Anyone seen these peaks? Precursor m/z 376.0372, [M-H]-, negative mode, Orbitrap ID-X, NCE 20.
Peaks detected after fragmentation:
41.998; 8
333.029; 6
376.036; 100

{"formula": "C17H10F3N3O2S", "diagnostic_ions": "41.998 = cyanate", "smiles": "O=c1[nH]c(=O)c2sc3nc(Cc4ccccc4)cc(C(F)(F)F)c3c2[nH]1"}
